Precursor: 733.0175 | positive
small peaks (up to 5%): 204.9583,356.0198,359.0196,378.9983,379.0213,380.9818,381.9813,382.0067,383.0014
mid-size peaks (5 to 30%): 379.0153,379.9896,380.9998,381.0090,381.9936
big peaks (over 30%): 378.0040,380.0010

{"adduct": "[2M+Na]+", "neutral_mass": "355.0127", "formula": "C14H11Cl2N3O4", "smiles": "O=C(Cn1ncc(Cl)c(Cl)c1=O)Nc1ccc2c(c1)OCCO2", "instrument": "Bruker timsTOF Pro 2", "collision_energy": "stepped 20/40/60 eV", "ccs": "243.8"}
